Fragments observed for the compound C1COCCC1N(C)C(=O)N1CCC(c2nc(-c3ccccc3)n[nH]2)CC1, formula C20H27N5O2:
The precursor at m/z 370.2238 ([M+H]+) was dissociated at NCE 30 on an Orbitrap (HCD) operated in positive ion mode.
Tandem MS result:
tall (30-100%) at m/z 255.124.
medium (5-30%) at m/z 83.049	212.118.
short (0-5%) at m/z 84.081	85.065	116.107	228.113.
